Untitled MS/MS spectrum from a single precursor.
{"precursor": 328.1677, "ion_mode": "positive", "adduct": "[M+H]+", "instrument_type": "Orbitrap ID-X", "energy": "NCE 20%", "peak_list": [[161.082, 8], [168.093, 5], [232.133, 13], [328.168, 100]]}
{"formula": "C16H18FN7", "smiles": "CCc1ncnc(N2CCN(c3ncnc4cc[nH]c34)CC2)c1F"}
